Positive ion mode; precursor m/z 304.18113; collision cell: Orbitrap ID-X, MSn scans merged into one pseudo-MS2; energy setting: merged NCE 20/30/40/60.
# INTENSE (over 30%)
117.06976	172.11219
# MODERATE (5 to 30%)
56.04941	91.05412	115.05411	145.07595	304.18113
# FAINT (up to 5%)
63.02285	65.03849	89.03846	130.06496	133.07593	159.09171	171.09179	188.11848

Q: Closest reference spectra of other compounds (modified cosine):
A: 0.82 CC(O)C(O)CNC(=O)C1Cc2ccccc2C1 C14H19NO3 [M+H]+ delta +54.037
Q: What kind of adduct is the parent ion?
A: [M+H]+
Q: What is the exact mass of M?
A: 303.1735
Q: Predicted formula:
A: C20H21N3
Q: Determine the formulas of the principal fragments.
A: 172.11219 C12H14N+, 117.06976 C9H9+, 115.05411 C9H7+, 91.05412 C7H7+, 56.04941 C3H6N+
Q: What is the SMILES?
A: Cc1nc2ccccc2n1C1CN(C2Cc3ccccc3C2)C1
